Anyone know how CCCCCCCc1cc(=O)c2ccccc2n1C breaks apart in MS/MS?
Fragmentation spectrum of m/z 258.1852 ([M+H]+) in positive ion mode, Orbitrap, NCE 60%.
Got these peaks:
m/z 258.1853 ... 27 / 187.0992 ... 2 / 186.0915 ... 14 / 174.0916 ... 3 / 173.0836 ... 100 / 172.0757 ... 3 / 160.0757 ... 3 / 159.0679 ... 3 / 158.0601 ... 7 / 144.0807 ... 3 / 132.0569 ... 9 / 131.0492 ... 3
